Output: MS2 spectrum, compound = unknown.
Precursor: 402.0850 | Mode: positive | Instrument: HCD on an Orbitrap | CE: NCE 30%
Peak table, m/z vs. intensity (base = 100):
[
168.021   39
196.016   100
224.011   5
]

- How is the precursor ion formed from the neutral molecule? [M+H]+
- Which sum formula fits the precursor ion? C19H17ClN3O5+
- Write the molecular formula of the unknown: C19H16ClN3O5
- Rings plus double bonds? 13
- Detected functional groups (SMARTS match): lactam; methoxy; benzene ring; aryl chloride
- What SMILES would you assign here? COc1ccc(-c2noc(CN3C(=O)COc4ccc(Cl)cc43)n2)c(OC)c1
